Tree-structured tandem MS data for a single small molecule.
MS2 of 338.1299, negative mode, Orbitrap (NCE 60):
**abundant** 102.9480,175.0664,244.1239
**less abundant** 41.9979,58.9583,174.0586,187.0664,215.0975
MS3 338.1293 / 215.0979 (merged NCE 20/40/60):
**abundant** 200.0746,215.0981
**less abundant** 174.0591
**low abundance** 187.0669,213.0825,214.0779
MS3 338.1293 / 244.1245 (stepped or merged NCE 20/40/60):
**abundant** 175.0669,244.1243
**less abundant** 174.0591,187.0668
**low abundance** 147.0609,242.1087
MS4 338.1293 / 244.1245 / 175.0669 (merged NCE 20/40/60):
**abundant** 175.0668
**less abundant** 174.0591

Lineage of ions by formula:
C19H17FN3O2-, minus C6H5NO2 gives C13H12FN2-
C19H17FN3O2-, minus C5H2O2 gives C14H15FN3-, minus C4H7N gives C10H8FN2-
Question: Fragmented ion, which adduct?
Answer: [M-H]-
Question: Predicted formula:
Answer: C19H18FN3O2
Question: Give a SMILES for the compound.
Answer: O=C(c1ccoc1)N1CCCC(c2cc(-c3ccc(F)cc3)n[nH]2)C1
Question: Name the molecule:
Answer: 3-[3-(4-FLUOROPHENYL)-1H-PYRAZOL-5-YL]-1-(FURAN-3-CARBONYL)PIPERIDINE
